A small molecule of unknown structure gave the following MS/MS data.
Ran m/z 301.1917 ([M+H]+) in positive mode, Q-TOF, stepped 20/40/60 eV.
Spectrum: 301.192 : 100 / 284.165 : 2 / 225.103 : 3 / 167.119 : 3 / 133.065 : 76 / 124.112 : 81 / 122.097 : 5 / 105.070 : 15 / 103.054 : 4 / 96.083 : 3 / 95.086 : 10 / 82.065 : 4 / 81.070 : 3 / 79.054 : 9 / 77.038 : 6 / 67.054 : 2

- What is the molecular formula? C18H24N2O2
- 2D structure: N1CCC2(C(=O)NCc3cccc4c3OCC4)CCCCC12
